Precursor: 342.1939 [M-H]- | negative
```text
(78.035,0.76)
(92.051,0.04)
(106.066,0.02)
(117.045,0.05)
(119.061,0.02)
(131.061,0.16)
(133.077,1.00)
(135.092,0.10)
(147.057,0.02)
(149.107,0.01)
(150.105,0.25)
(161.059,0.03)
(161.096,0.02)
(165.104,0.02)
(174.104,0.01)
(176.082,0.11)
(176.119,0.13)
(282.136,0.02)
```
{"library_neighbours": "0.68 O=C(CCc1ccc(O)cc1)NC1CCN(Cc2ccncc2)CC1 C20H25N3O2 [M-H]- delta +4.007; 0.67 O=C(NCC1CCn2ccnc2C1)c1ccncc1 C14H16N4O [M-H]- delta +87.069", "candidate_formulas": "C18H25N5O2 (+1.0 ppm), C12H31Cl2N7 (-1.8 ppm), C12H30ClN5O4 (+7.4 ppm); 28 CHNOPSFCl formulas within 10 ppm", "formula": "C18H25N5O2", "smiles": "COCCN(Cc1cccnc1)C(=O)Nc1cnc(C(C)(C)C)nc1", "instrument": "Bruker timsTOF Pro 2", "collision_energy": "40 eV", "ccs": "194.7"}
